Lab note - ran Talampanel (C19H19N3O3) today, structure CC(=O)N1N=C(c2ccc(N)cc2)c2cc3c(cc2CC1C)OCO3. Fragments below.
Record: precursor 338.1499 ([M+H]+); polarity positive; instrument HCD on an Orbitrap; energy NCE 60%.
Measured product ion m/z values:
m/z & intensidad [%] \\
108.0682 & 12 \\
130.0653 & 25 \\
131.0492 & 18 \\
158.0603 & 13 \\
160.0395 & 10 \\
161.0600 & 31 \\
188.0710 & 100 \\
296.1401 & 10 \\
